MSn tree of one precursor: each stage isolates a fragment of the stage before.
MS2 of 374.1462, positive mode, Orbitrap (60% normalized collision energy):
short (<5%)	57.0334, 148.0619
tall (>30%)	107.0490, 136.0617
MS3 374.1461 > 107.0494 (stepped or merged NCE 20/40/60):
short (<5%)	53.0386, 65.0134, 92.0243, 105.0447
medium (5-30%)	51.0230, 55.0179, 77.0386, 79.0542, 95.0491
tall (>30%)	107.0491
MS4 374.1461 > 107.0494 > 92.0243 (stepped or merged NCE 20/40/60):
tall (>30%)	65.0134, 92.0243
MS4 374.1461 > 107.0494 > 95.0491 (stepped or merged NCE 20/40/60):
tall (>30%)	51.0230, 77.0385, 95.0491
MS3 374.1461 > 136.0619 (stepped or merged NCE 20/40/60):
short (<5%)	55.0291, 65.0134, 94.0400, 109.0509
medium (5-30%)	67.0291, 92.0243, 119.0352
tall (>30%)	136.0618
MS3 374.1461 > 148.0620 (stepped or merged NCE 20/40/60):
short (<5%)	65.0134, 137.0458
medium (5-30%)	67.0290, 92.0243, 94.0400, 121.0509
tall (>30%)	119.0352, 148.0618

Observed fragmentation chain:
C17H20N5O5+ -(C10H13N5O4)-> C7H7O+ -(C)-> C6H7O+
C17H20N5O5+ -(C12H14O5)-> C5H6N5+
C17H20N5O5+ -(C11H14O5)-> C6H6N5+
Adduct: [M+H]+
Formula: C17H19N5O5
Class: Nucleosides, nucleotides, and analogues > Purine nucleosides
Np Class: Carbohydrates > Nucleosides
Smiles: OCC1OC(n2cnc3c(NCc4ccc(O)cc4)ncnc32)C(O)C1O
Name: N6-(4-Hydroxybenzyl)-adenosine
Reported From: Solanum lycopersicum, Gastrodia elata
